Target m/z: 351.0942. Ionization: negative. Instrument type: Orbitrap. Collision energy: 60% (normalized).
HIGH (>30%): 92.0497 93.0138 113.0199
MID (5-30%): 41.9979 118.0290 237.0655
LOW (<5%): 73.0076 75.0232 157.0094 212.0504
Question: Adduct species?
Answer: [M-H]-
Question: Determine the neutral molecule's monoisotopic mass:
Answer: 352.1023
Question: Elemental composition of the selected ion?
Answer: C20H13F2N2O2-
Question: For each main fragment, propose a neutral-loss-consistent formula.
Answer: 113.0199 C6H3F2-, 93.0138 C6H2F-, 92.0497 C6H6N-
Question: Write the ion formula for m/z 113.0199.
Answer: C6H3F2-
Question: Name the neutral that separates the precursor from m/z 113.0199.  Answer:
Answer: C14H10N2O2
Question: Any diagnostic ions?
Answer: 41.9979 = cyanate
Question: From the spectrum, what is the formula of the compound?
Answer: C20H14F2N2O2
Question: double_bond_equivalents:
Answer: 14
Question: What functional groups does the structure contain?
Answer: amide, benzene ring, aryl fluoride
Question: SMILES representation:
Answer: O=C(Nc1ccccc1)c1ccc(NC(=O)c2cc(F)ccc2F)cc1
